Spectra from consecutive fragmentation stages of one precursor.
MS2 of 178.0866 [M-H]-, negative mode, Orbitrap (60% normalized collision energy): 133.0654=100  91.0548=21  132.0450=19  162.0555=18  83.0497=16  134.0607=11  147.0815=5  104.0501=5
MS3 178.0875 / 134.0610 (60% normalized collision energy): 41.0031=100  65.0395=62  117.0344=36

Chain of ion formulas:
C10H12NO2-, minus C2H4O gives C8H8NO-
Q: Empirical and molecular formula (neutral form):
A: C10H13NO2
Q: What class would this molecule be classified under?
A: Lipids and lipid-like molecules > Prenol lipids > Monoterpenoids
Q: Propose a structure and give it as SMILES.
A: Oc1cc(C)c(N=O)cc1C(C)C
